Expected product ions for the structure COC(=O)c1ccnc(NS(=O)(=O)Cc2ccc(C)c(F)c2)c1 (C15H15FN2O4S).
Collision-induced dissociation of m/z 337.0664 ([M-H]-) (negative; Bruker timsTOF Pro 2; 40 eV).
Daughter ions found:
80.0502 / 2 = C5H6N-
92.0376 / 22 = C5H4N2-
109.0463 / 26 = C7H6F-
135.0204 / 8 = C6H3N2O2-
136.0290 / 4
149.0363 / 100
150.0437 / 36 = C7H6N2O2-
151.0512 / 39 = C7H7N2O2-
CCS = 177.2
